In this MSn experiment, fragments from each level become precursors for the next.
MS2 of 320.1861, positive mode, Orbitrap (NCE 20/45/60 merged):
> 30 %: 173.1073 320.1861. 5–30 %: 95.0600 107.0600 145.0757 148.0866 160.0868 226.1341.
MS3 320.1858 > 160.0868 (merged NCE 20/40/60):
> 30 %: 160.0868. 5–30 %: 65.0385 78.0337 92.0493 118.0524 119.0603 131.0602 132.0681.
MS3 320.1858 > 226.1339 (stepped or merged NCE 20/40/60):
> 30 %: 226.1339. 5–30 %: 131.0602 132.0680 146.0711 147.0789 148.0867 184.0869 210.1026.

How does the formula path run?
C19H22N5+ -(C10H12N2)-> C9H10N3+
C19H22N5+ -(C5H6N2)-> C14H16N3+
1. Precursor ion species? [M+H]+
2. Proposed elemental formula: C19H21N5
3. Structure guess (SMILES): Cn1c(N2CCC3CN(c4ccccn4)CC32)nc2ccccc21
